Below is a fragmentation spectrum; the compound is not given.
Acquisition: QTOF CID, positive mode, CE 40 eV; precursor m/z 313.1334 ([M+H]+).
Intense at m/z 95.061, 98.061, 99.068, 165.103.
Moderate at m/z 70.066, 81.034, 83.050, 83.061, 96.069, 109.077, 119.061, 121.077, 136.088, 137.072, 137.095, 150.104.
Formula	C13H20N4O3S
Smiles	Cn1cc(C2OCCCC2NS(=O)(=O)CCCC#N)cn1
